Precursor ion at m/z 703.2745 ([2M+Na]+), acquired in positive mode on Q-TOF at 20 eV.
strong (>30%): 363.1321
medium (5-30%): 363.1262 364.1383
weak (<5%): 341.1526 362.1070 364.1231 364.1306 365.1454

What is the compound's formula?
C19H20N2O4
